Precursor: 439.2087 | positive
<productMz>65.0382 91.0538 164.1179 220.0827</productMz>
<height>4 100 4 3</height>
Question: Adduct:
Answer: [M+H]+
Question: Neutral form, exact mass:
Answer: 438.2016
Question: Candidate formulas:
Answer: C22H26N6O4 (-0.3 ppm), C17H26F4N6O3 (+2.7 ppm), C25H25F3N4 (-3.9 ppm); 77 CHNOPSFCl formulas within 5 ppm
Question: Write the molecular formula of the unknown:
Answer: C22H26N6O4
Question: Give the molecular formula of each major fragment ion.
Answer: 91.0538 C7H7+, 65.0382 C5H5+
Question: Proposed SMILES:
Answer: Cn1c(=O)c2c(nc3n2CC(C(C)(C)C)=NN3CC(=O)OCc2ccccc2)n(C)c1=O
Question: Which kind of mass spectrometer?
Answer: Orbitrap ID-X
Question: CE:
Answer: 60% (normalized)
